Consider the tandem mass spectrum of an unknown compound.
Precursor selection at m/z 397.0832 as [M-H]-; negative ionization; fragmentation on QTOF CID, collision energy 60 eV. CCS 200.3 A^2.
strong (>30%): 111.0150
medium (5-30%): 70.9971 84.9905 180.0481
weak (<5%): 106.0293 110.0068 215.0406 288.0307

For [M-H]- the neutral molecule weighs 397.0832 + 1.0073 = 398.0905.
Formula: C18H17F3N2O3S, -1.8 ppm, RDBE 10 (one of 223 candidates at 10 ppm).
Sub-formulas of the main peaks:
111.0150 C5H5NS-, loss of C13H11F3NO3
84.9905 CF3O-, loss of C17H16N2O2S
The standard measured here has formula C18H17F3N2O3S and structure Cc1cc(NC(=O)C2CC2)sc1C(=O)NCc1ccc(OC(F)(F)F)cc1.
